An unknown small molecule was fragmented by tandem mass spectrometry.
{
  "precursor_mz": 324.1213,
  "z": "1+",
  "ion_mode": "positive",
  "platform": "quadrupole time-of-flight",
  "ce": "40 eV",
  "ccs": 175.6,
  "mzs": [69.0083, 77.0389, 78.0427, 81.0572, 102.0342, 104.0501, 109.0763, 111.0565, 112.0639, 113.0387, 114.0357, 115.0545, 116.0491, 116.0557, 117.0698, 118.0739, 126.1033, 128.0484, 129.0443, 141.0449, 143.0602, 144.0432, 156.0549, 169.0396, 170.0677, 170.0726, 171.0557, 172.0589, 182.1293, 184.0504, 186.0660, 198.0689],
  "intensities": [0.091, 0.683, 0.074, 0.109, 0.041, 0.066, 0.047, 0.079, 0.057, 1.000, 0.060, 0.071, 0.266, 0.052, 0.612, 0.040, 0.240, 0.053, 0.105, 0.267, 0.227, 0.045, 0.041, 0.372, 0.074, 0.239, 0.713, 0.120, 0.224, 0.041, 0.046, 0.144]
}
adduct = [M+H]+
precursor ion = C15H14N7O2+
fragments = 111.0565 C5H7N2O+, 77.0389 C6H5+, 69.0083 C2HN2O+
formula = C15H13N7O2
smiles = CCc1noc(Cn2nnc3c(cnn3-c3ccccc3)c2=O)n1
name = 3-[(3-ethyl-1,2,4-oxadiazol-5-yl)methyl]-7-phenyl-3H,4H,7H-pyrazolo[3,4-d][1,2,3]triazin-4-one
